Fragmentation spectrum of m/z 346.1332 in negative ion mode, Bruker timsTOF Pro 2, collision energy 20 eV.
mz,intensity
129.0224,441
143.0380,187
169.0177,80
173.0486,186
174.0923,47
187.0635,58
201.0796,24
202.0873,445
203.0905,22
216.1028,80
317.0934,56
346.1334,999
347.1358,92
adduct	[M-H]-
formula	C18H22ClN3O2
fragments	202.0873 C12H12NO2-; 173.0486 C7H10ClN2O-; 169.0177 C7H6ClN2O-; 143.0380 C6H8ClN2-; 129.0224 C5H6ClN2-
smiles	CCOc1ccc(C2CC2NC(=O)Cn2nc(C)c(Cl)c2C)cc1
